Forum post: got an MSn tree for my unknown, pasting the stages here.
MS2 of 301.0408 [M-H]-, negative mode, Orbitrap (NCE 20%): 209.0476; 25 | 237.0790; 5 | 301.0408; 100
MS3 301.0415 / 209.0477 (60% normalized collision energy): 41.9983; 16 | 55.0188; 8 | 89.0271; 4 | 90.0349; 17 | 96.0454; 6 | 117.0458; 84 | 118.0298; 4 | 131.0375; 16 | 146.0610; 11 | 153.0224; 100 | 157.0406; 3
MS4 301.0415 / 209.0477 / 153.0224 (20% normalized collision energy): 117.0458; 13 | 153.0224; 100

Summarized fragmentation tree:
C12H14ClN2O3S-, minus C2H4O2S gives C10H10ClN2O-, minus C3H4O gives C7H6ClN2-
Molecular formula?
C12H15ClN2O3S
Structure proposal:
N1(c2cc(NC(=O)CC)ccc2Cl)CCCS1(=O)=O
